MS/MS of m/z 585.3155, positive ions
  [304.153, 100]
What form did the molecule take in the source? [2M+Na]+
Molecule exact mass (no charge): 281.1627
So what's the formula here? C15H23NO4
Instrument: Bruker timsTOF Pro 2
Which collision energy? 20 eV
CCS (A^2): 249.9
